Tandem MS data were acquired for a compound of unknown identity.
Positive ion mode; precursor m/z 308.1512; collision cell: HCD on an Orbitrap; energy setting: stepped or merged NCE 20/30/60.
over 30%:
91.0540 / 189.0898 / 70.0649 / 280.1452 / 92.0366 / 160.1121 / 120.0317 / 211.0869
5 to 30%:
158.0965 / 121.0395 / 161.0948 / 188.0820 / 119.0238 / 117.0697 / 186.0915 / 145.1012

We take [M+H]+, so the intact neutral weighs 308.1512 - 1.0073 = 307.1439 Da.
Formula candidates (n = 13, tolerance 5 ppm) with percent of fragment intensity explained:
C9H19ClFN9 +1.1 ppm, 94%
C14H18FN5O2 -1.7 ppm, 94%
C17H17N5O +2.0 ppm, 100%
C15H22N3O2P -3.4 ppm, 94%
The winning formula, C17H17N5O, shows a +2.0 ppm deviation and RDBE 12.
Main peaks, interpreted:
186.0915 C12H12NO+, loss of C5H6N4
160.1121 C11H14N+, loss of C6H4N4O
158.0965 C11H12N+, loss of C6H6N4O
145.1012 C11H13+, loss of C6H5N5O
117.0697 C9H9+, loss of C8H9N5O
91.0540 C7H7+, loss of C10H11N5O; benzyl/tropylium
70.0649 C4H8N+, loss of C13H10N4O; pyrrolinium (proline/pyrrolidine immonium)
Taken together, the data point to O=C(c1ccc2nnnn2c1)N1CCCC1Cc1ccccc1 (C17H17N5O).
